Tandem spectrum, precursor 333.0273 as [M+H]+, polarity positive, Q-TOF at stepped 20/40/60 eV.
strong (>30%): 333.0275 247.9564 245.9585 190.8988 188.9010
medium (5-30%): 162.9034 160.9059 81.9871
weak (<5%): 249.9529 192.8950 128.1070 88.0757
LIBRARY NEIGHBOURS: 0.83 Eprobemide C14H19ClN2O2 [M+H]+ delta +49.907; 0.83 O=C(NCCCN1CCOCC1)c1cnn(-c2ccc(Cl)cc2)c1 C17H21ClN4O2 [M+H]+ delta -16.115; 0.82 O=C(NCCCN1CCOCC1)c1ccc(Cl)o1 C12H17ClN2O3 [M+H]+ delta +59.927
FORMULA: C12H17BrN2O2S
NEUTRAL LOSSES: C4H9NO (morpholine) to 245.9585
SMILES: C(=O)(NCC(C)N1CCOCC1)c1csc(Br)c1
